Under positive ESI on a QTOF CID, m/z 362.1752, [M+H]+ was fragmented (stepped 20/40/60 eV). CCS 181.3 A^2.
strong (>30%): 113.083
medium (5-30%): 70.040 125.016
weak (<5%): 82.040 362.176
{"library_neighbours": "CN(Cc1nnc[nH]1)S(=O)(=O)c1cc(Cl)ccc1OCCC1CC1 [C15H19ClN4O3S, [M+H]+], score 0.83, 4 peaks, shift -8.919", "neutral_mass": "361.1669", "candidate_formulas": "C13H21F2N7O3 (+1.5 ppm), C18H24ClN5O (+2.7 ppm), C18H21F2N5O (-9.7 ppm); 61 CHNOPSFCl formulas within 10 ppm", "formula": "C18H24ClN5O", "precursor_ion": "C18H25ClN5O+", "diagnostic_ions": "125.016 = chlorobenzyl", "rdbe": "9", "groups": "urea, benzene ring, aryl chloride", "name": "1-[2-(4-chlorophenyl)cycloheptyl]-3-methyl-3-[(4H-1,2,4-triazol-3-yl)methyl]urea", "smiles": "CN(Cc1nnc[nH]1)C(=O)NC1CCCCCC1c1ccc(Cl)cc1"}
